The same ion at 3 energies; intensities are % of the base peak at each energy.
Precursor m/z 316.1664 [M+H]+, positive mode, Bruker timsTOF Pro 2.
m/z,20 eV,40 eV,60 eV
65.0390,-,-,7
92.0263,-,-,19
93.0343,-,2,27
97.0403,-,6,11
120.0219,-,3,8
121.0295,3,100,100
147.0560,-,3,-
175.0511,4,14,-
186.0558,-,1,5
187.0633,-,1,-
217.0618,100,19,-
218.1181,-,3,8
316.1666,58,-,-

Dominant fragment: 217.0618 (C11H9N2O3+) at low energy, 121.0295 (C7H5O2+) at high energy.
Question: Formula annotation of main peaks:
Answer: 217.0618 C11H9N2O3+, 175.0511 C9H7N2O2+, 121.0295 C7H5O2+, 97.0403 C4H5N2O+, 93.0343 C6H5O+
Question: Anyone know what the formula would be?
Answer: C17H21N3O3
Question: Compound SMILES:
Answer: Cc1nc(COc2ccccc2C(=O)N2CCC(C)CC2)no1
